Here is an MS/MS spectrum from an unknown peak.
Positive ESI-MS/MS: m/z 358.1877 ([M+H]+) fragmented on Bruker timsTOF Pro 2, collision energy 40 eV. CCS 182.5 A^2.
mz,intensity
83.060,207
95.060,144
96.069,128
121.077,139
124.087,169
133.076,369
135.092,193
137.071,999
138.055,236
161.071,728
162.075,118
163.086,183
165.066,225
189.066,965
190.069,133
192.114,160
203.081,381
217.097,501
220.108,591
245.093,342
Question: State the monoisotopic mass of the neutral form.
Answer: 357.1801
Question: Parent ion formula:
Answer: C18H24N5O3+
Question: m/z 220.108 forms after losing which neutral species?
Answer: C7H10N2O
Question: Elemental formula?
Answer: C18H23N5O3
Question: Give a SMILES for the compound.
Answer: O(C)c1ccc(N(C)C(=O)C2CCC(=O)N(C)C2c2nccn2C)cn1
